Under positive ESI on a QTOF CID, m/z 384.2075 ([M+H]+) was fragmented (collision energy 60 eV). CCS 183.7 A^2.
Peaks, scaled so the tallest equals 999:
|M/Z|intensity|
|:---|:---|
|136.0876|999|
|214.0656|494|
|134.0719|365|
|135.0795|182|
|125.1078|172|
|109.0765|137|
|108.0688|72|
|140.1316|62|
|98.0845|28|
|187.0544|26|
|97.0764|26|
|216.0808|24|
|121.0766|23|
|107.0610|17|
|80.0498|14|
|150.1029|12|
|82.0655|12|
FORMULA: C17H29N5O3S
SMILES: CC(C)N1CCCN(C(=O)C2c3cnn(C)c3CCN2S(C)(=O)=O)CC1
